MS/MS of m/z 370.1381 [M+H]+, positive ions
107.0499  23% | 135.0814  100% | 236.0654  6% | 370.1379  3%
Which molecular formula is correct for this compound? C17H18F3N3O3. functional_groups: amide, phenol, benzene ring, trifluoromethyl. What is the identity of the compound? N-[1-(4-hydroxyphenyl)propan-2-yl]-N-methyl-6-(2,2,2-trifluoroethoxy)pyridazine-3-carboxamide. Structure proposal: CC(Cc1ccc(O)cc1)N(C)C(=O)c1ccc(OCC(F)(F)F)nn1. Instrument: Bruker timsTOF Pro 2. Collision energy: 20 eV. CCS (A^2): 177.1.
